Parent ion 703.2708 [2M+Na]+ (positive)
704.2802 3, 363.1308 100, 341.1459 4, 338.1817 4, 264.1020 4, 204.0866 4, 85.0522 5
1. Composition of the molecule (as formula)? C19H20N2O4
2. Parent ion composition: C38H40N4NaO8+
3. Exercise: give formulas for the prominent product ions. 363.1308 C19H20N2NaO4+; 264.1020 C17H14NO2+
4. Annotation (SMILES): COc1ccc(OC)c(C(=O)N2CCCc3c(C(N)=O)cccc32)c1
5. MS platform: Bruker timsTOF Pro 2
6. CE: 20/40/60 eV combined
7. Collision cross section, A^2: 262.2
